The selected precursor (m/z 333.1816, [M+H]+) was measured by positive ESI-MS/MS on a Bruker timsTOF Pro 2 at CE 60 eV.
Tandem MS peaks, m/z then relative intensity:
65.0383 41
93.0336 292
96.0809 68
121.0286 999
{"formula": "C18H24N2O4", "smiles": "NC(=O)CC1(O)CCCN(C(=O)c2ccc(OC3CCC3)cc2)C1"}
